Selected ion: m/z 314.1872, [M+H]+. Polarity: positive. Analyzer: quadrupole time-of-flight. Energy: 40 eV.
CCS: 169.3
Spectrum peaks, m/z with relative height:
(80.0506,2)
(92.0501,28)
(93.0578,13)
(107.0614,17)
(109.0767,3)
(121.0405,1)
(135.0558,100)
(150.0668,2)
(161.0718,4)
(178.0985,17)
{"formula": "C18H23N3O2", "smiles": "CC(C)c1ccccc1OCCNC(=O)NCc1cccnc1", "name": "3-{2-[2-(propan-2-yl)phenoxy]ethyl}-1-[(pyridin-3-yl)methyl]urea"}
